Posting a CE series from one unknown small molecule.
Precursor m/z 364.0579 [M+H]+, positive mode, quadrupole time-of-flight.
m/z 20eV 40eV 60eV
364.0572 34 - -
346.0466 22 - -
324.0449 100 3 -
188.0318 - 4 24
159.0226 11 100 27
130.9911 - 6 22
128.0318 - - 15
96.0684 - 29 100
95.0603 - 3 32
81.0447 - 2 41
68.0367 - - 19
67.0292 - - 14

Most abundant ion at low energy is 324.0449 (C13H11FN3O4S+); at high energy it is 96.0684 (C5H8N2+).
fragments	346.0466 C13H11F3N3O3S+; 324.0449 C13H11FN3O4S+; 188.0318 C8H5F3NO+; 159.0226 C5H7N2O2S+; 130.9911 C3H3N2O2S+; 96.0684 C5H8N2+; 95.0603 C5H7N2+; 81.0447 C4H5N2+
formula	C13H12F3N3O4S
smiles	CCn1cc(S(=O)(=O)Nc2ccc(C(=O)O)c(C(F)(F)F)c2)cn1
